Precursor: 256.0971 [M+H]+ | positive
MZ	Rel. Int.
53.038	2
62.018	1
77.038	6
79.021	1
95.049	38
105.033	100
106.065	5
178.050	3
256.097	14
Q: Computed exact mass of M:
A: 255.0895
Q: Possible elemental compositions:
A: C15H13NO3 (+1.1 ppm), C8H13N7OS (-1.6 ppm), C10H16F3NOS (-2.5 ppm), C12H14FNO4 (-3.4 ppm); 11 CHNOPSFCl formulas within 5 ppm
Q: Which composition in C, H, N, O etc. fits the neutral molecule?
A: C15H13NO3
Q: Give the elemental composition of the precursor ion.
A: C15H14NO3+
Q: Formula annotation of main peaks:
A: 106.065 C7H8N+; 105.033 C7H5O+; 77.038 C6H5+
Q: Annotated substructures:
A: carboxylic acid, ketone, benzene ring
Q: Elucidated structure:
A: O=C(c1ccccc1)c1ccc2n1CCC2C(=O)O
Q: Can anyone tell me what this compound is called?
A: Ketorolac
Q: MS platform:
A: Orbitrap ID-X
Q: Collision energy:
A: NCE 20/30/60 merged
